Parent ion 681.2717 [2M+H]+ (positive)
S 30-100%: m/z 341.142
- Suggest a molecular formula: C18H17FN4O2
- MS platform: Bruker timsTOF Pro 2
- CE: 20 eV
